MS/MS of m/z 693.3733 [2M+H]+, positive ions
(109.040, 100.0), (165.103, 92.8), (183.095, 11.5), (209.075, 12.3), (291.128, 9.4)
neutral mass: 346.1827
formula: C18H26N4OS
precursor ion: C36H53N8O2S2+
smiles: Cc1cnc(C2CCN(C(=O)c3cn(C(C)(C)C)nc3C)CC2)s1
instrument: Bruker timsTOF Pro 2
collision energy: 60 eV
ccs: 276.1
